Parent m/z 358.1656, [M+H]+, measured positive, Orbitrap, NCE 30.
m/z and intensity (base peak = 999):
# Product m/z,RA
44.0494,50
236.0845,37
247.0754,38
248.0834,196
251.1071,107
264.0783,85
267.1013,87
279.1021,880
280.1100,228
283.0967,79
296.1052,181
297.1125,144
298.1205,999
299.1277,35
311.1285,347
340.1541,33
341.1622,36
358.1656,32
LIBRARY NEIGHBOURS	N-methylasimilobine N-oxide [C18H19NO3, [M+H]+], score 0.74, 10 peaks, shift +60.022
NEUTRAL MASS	357.1576
FORMULA	C20H23NO5
RDBE	10
SMILES	Oc1cc2c(cc1OC)-c1c(OC)c(OC)cc3c1C(C2)[N+](C)([O-])CC3
NAME	Rogersine beta-N-oxide
